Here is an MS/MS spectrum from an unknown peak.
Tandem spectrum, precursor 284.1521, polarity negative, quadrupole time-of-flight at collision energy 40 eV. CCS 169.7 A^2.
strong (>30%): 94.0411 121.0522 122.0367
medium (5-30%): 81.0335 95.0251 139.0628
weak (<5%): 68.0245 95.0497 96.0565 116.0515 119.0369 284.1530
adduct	[M-H]-
neutral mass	285.1590
formula	C15H19N5O
smiles	CN1Cc2ccccc2C(NC(=O)CCc2nnc[nH]2)C1
